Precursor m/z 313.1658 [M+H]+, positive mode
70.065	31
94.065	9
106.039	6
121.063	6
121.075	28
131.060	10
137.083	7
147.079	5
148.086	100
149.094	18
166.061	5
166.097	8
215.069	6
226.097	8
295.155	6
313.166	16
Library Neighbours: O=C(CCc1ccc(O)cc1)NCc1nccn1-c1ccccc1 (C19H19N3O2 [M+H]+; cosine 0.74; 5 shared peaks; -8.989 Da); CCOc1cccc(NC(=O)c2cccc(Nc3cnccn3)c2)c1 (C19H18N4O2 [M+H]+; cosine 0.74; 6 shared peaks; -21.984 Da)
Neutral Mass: 312.1586
Candidate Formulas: C17H20N4O2 (-0.3 ppm), C9H24N6O4S (+1.8 ppm), C12H21ClN8 (+2.4 ppm); 17 CHNOPSFCl formulas within 5 ppm
Formula: C17H20N4O2
Precursor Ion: C17H21N4O2+
Smiles: c1cc(OCC)ccc1NC(=O)c1cncc(N2CCCC2)n1
Instrument: Orbitrap ID-X
Collision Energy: NCE 45%
